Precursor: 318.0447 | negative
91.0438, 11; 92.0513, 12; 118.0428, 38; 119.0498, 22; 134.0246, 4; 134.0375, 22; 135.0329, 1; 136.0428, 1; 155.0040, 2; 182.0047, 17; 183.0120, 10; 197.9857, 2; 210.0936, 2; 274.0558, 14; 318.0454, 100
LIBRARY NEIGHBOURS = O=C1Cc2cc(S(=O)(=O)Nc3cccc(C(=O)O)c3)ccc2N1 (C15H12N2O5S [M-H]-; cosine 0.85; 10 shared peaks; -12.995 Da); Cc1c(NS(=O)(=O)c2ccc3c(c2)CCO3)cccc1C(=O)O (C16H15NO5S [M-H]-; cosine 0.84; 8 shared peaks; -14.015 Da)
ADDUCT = [M-H]-
NEUTRAL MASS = 319.0514
FORMULA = C15H13NO5S
NEUTRAL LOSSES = CO2 (carbon dioxide) to 274.0558
SMILES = O=C(O)c1cccc(NS(=O)(=O)c2ccc3c(c2)CCO3)c1
NAME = 3-(2,3-dihydro-1-benzofuran-5-sulfonamido)benzoic acid
INSTRUMENT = Bruker timsTOF Pro 2
COLLISION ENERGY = 20/40/60 eV combined
CCS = 172.6
